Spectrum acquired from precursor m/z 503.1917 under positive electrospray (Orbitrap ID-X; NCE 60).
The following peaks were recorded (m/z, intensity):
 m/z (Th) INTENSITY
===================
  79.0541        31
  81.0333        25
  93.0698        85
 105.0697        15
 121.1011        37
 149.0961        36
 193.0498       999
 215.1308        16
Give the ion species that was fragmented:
[M+H-H2O]+
MONOISOTOPIC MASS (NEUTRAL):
520.1945
Elemental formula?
C26H32O11
Main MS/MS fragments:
193.0498 C10H9O4+; 121.1011 C9H13+; 93.0698 C7H9+
From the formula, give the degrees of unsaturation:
11
Identify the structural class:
Lipids and lipid-like molecules / Saccharolipids
Biosynthetic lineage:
Polyketides > Chromanes
Please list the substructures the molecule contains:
ester; phenol; alcohol; glycoside; benzene ring
What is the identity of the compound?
cypellocarpin C
Structure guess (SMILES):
Cc1cc(=O)c2c(O)cc(OC3OC(COC(=O)C4=CCC(C(C)(C)O)CC4)C(O)C(O)C3O)cc2o1
